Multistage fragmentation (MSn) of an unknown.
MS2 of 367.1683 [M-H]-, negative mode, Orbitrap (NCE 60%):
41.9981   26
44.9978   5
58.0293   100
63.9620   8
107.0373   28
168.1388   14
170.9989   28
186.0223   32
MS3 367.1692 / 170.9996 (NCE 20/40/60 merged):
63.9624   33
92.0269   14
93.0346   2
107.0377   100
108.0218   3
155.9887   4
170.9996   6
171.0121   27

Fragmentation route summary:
C18H27N2O4S-, minus C12H22NO gives C6H5NO3S-
Composition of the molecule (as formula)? C18H28N2O4S
Tentative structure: O=S(=O)(NCCC(=O)NC1CCCCCCC1)c1ccc(OC)cc1
